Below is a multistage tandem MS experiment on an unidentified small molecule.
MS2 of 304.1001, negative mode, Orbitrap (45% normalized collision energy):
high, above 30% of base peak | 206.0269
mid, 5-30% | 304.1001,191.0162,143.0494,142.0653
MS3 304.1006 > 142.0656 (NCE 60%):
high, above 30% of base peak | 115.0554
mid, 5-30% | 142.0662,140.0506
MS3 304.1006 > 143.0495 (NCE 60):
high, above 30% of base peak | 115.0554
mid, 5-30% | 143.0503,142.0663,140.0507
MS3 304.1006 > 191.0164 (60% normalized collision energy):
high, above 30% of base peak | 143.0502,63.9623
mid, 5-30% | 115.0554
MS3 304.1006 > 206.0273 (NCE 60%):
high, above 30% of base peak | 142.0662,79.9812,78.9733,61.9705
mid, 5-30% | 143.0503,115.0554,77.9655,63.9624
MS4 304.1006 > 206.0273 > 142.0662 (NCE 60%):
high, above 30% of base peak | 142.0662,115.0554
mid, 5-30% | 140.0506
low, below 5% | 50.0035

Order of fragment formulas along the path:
C16H18NO3S- -(C6H11NO)-> C10H7O2S-
C16H18NO3S- -(C6H10O)-> C10H8NO2S-
Which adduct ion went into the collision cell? [M-H]-
Suggest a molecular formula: C16H19NO3S
Structure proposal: O=S(=O)(NCC1(O)CCCC1)c1ccc2ccccc2c1
